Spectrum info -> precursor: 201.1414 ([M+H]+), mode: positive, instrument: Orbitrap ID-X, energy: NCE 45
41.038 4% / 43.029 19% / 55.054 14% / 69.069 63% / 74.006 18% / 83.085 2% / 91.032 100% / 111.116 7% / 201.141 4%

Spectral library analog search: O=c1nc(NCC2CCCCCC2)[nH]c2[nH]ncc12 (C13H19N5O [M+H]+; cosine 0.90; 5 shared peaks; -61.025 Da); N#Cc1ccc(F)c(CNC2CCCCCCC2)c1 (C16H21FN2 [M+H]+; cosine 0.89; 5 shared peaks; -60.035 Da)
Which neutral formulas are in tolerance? C10H20N2S (-3.0 ppm), C12H21Cl (+4.7 ppm)
Suggest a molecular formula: C10H20N2S
Exercise: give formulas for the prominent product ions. 91.032 C2H7N2S+; 74.006 C2H4NS+; 69.069 C5H9+; 55.054 C4H7+; 43.029 CH3N2+
Determine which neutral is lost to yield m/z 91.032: C8H14
Proposed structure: CSC1=NC(C)(C)CCC(C)(C)N1
